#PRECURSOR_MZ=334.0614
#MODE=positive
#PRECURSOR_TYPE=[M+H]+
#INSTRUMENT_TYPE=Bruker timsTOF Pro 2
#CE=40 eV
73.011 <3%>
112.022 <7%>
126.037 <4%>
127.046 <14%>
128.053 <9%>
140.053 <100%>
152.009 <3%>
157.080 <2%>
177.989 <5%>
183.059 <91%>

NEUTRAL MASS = 333.0530
PRECURSOR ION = C11H14F2N5OS2+
FRAGMENTS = 183.059 C8H11N2OS+; 177.989 C4H2F2N3OS+; 140.053 C7H10NS+; 128.053 C6H10NS+; 126.037 C6H8NS+
FORMULA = C11H13F2N5OS2
GROUPS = urea; thiazole
NAME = 3-[5-(difluoromethyl)-1,3,4-thiadiazol-2-yl]-1-[2-(5-methyl-1,3-thiazol-2-yl)propyl]urea
SMILES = Cc1cnc(C(C)CNC(=O)Nc2nnc(C(F)F)s2)s1
